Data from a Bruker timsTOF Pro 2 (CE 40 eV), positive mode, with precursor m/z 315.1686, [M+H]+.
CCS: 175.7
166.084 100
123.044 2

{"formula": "C16H21F3N2O", "precursor_ion": "C16H22F3N2O+", "rdbe": "6", "name": "N-(3,5-dimethylphenyl)-2-[3-(trifluoromethyl)piperidin-1-yl]acetamide", "smiles": "Cc1cc(C)cc(NC(=O)CN2CCCC(C(F)(F)F)C2)c1"}
